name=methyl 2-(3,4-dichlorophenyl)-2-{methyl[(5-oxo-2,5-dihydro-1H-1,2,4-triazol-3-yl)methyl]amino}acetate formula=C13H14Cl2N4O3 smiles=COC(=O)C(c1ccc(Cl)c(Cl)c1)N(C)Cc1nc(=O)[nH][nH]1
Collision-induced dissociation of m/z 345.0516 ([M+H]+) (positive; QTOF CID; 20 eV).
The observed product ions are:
large (30-100%): 216.9824 [C9H7Cl2O2+] 285.0308 [C11H11Cl2N4O+] 345.0522 [C13H15Cl2N4O3+]. medium (5-30%): 127.0621 [C4H7N4O+] 188.9874 [C8H7Cl2O+].
CCS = 176.9
